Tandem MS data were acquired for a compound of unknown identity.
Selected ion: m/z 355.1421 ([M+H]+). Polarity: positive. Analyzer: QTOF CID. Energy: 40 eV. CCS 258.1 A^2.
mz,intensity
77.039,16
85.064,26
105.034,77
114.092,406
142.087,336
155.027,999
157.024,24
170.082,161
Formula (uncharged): C17H23ClN2O4
What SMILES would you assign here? COc1ccc(CN(C)C(=O)CN2CCCCC(O)C2=O)cc1Cl
Identity: N-[(3-chloro-4-methoxyphenyl)methyl]-2-(3-hydroxy-2-oxoazepan-1-yl)-N-methylacetamide
